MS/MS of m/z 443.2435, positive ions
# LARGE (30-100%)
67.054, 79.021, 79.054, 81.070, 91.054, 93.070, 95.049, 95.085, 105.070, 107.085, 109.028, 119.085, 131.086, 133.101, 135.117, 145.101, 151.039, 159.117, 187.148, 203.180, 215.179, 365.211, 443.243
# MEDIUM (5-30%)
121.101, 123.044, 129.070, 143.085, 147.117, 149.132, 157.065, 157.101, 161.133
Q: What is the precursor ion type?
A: [M+H]+
Q: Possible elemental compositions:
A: C26H34O6 (+1.5 ppm), C18H32FN8O2P (-1.7 ppm), C17H39N4O5PS (-3.7 ppm); 58 CHNOPSFCl formulas within 5 ppm
Q: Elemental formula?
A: C26H34O6
Q: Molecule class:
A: Lipids and lipid-like molecules > Steroids and steroid derivatives > Steroid lactones
Q: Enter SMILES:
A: CC(=O)OC1C(c2ccc(=O)oc2)C2(C)CCC3C(CCC4CC(O)CCC43C)C23OC13
Q: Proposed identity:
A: Cinobufagin
Q: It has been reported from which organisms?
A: Bufo bufo, Bufo gargarizans
Q: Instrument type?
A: Orbitrap ID-X
Q: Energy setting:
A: merged NCE 20/30/60
